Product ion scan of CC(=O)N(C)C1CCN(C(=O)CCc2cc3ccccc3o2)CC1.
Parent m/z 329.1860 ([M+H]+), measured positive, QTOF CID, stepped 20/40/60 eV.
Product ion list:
77.0391;2.2 | 84.0812;36.9 | 103.0548;2.8 | 131.0500;67.3 | 157.1344;49.1 | 214.0864;2.6 | 256.1339;11.5 | 287.1764;17.9 | 329.1858;100.0
CCS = 180.2
